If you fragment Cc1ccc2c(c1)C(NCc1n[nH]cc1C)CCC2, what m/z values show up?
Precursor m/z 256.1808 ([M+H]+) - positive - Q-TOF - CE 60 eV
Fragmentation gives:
strong (>30%): 130.0779 [C10H10+] 129.0704 [C10H9+] 115.0533 105.0711 [C8H9+]
medium (5-30%): 179.0885 145.1025 [C11H13+] 128.0628 [C10H8+] 117.0689 116.0512 [C8H6N+] 103.0564 [C8H7+] 95.0620 [C5H7N2+] 91.0544 [C7H7+] 79.0539 77.0381 [C6H5+] 68.0486 [C4H6N+]
CCS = 164.0
